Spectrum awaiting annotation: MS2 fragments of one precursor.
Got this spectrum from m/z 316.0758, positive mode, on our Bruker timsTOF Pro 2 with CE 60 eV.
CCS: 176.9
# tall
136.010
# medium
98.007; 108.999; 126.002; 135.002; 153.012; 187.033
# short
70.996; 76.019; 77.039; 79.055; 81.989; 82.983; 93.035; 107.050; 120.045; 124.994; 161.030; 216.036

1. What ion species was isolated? [M+H]+
2. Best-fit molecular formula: C15H13N3O3S
3. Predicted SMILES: CNC(=O)COc1ccc(Oc2ncnc3ccsc23)cc1
